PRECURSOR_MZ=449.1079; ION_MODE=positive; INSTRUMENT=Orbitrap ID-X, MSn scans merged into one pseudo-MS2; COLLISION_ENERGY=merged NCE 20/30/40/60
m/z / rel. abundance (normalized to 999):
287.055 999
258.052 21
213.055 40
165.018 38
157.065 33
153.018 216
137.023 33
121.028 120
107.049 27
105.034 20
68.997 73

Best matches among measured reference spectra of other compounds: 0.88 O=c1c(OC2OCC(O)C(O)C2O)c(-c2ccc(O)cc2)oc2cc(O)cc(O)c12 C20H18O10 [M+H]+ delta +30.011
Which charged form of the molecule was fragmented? [M+H]+
Neutral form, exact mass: 448.1006
What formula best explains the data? C21H20O11
Can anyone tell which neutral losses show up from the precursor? C6H10O5 (an anhydrohexose) to 287.055
Which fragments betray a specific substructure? 153.018 = flavonoid A-ring RDA ion (1,3A+)
Anyone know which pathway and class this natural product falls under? Shikimates and Phenylpropanoids > Flavonoids > Flavonols
Suggested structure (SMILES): O=c1c(O)c(-c2ccc(O)cc2)oc2cc(OC3OC(CO)C(O)C(O)C3O)cc(O)c12
